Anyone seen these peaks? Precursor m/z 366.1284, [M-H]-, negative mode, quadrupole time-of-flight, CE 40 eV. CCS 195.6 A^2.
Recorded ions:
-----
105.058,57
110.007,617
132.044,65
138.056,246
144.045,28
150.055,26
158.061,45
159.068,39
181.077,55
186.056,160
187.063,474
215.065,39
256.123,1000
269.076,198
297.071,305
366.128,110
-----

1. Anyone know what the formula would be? C20H21N3O2S
2. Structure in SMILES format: O=C(Nc1cccc(CSc2ccccn2)c1)C1CC(=O)N(C2CC2)C1
